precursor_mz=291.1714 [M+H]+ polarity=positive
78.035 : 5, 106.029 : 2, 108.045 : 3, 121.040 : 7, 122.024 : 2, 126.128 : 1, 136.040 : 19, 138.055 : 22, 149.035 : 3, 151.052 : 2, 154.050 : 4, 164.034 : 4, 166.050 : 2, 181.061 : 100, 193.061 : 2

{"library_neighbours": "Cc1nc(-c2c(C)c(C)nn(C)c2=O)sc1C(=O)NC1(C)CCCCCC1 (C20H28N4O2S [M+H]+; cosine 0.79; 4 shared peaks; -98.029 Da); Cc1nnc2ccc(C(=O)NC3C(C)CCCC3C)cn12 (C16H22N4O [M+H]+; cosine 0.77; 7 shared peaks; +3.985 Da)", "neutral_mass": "290.1630", "candidate_formulas": "C14H27O4P (-2.0 ppm), C15H27ClO3 (-2.6 ppm), C16H22N2O3 (+3.7 ppm); 16 CHNOPSFCl formulas within 10 ppm", "formula": "C16H22N2O3", "fragments": "181.061 C8H9N2O3+; 138.055 C7H8NO2+; 136.040 C7H6NO2+; 121.040 C6H5N2O+; 78.035 C5H4N+", "smiles": "COC(=O)c1cncc(C(=O)NCC2C(C)(C)C2(C)C)c1", "instrument": "Bruker timsTOF Pro 2", "collision_energy": "40 eV"}
